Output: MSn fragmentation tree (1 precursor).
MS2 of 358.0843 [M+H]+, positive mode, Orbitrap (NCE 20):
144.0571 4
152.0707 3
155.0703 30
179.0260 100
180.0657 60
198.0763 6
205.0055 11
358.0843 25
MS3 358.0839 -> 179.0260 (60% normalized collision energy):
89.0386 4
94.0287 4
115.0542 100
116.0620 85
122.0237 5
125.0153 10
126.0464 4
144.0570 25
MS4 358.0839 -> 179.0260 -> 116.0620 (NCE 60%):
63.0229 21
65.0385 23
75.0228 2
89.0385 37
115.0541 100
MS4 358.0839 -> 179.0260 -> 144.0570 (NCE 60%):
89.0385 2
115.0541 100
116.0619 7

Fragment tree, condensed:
C19H17ClNO4+ -(C9H9NO3)-> C10H8ClO+ -(CClO)-> C9H8+
C19H17ClNO4+ -(C9H9NO3)-> C10H8ClO+ -(Cl)-> C10H8O+
Formula: C19H16ClNO4
Class: Benzene and substituted derivatives / Anilides
Smiles: c1(NC(=O)c2ccc(-c3ccc(Cl)cc3)o2)cc(OC)cc(OC)c1
